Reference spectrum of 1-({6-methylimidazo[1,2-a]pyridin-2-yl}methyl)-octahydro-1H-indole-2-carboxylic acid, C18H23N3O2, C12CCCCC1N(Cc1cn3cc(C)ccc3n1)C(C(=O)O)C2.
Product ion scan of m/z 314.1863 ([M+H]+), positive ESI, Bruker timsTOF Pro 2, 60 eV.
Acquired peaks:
strong (>30%): 119.060 [C7H7N2+] 145.076 [C9H9N2+]
medium (5-30%): 92.049 [C6H6N+]
weak (<5%): 65.038 [C5H5+] 117.045 [C7H5N2+] 118.065
